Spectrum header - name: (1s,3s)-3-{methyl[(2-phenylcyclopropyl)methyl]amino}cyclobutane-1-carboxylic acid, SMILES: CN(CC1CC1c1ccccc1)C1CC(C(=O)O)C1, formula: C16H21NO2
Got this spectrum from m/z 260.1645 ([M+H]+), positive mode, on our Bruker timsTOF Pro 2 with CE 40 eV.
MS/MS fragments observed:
131.086 54
129.070 17
116.062 20
115.054 8
103.055 4
91.054 100
